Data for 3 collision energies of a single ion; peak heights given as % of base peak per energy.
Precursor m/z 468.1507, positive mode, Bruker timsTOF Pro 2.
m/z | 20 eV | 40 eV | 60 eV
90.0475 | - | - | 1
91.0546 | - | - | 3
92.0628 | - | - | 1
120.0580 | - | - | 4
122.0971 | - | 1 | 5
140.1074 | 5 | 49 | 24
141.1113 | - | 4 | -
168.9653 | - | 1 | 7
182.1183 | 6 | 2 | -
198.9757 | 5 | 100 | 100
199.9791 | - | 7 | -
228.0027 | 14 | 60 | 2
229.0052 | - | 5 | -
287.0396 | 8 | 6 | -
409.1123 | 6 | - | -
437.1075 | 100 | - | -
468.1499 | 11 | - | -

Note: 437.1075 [C20H26BrN2O4+] is the top peak at low CE, replaced by 198.9757 [C8H8BrO+] once the energy is high.
{"adduct": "[M+H]+", "fragments": "437.1075 C20H26BrN2O4+; 228.0027 C9H11BrNO+; 198.9757 C8H8BrO+; 140.1074 C8H14NO+", "formula": "C21H30BrN3O4", "smiles": "C(C(=O)NC)N(Cc1cc(OC)ccc1Br)C(=O)CCC1CCN(C(C)=O)CC1", "name": "3-(1-acetylpiperidin-4-yl)-N-[(2-bromo-5-methoxyphenyl)methyl]-N-[(methylcarbamoyl)methyl]propanamide"}
